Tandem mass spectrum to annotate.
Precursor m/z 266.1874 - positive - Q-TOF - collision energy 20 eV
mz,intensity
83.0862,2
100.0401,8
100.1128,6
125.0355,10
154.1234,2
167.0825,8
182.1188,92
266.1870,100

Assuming [M+H]+, what neutral mass results? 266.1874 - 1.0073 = 265.1801 Da.
Only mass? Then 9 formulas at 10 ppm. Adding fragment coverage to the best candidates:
C11H24FN3O3 -0.2 ppm, 6%
C7H23N9S +1.5 ppm, 6%
C14H23N3O2 +4.1 ppm, 100%
C9H24ClN7 +7.4 ppm, 6%
C9H21F2N7 -9.5 ppm, 6%
The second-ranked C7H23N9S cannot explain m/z 125.0355, whereas C14H23N3O2 assigns it as C5H5N2O2+.
Consensus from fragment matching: C14H23N3O2 (+4.1 ppm error, RDBE 5).
With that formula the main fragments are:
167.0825 C8H11N2O2+, loss of C6H13N
125.0355 C5H5N2O2+, loss of C9H19N
100.1128 C6H14N+, loss of C8H10N2O2
Each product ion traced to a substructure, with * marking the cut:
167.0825 *C(=O)CCc1nc(C(C)C)no1
125.0355 *C(=O)CCc1nc(*)no1
100.1128 *N1CCC(C)(C)C1
Solution: 1-(3,3-dimethylpyrrolidin-1-yl)-3-[3-(propan-2-yl)-1,2,4-oxadiazol-5-yl]propan-1-one (C14H23N3O2), SMILES CC(C)c1noc(CCC(=O)N2CCC(C)(C)C2)n1.
